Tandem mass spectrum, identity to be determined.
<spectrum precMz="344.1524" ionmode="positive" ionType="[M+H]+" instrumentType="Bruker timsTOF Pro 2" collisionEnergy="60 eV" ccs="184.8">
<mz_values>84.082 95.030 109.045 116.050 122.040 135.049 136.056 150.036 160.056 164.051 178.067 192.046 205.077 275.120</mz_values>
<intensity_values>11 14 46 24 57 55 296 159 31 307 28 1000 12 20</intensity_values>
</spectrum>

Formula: C17H18FN5O2
Smiles: O=C1CCc2cc(C(=O)N3CCCC3Cn3ccnn3)c(F)cc2N1
